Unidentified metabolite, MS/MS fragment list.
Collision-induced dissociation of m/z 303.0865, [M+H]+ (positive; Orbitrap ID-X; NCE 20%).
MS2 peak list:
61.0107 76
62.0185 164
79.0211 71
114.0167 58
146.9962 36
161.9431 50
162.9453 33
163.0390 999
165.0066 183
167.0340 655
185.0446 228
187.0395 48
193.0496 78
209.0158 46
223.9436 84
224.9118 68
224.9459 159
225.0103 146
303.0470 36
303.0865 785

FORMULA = C16H14O6
SMILES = COc1cc(O)c2c(c1)OC(c1cc(O)cc(O)c1)CC2=O
NAME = Blumeatin
REPORTED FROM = Vitex agnus-castus, Dodonaea viscosa
